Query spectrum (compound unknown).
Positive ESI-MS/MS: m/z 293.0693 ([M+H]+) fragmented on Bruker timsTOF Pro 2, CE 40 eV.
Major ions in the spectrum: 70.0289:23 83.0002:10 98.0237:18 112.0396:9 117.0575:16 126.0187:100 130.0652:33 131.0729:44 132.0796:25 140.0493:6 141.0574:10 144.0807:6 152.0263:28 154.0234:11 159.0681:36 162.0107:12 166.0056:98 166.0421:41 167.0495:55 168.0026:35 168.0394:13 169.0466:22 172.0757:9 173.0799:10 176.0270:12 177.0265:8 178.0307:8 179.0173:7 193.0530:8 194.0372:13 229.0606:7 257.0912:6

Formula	C14H13ClN2O3
Smiles	O(C)c1cc(C(=O)N2CCCc3cccc(Cl)c32)on1
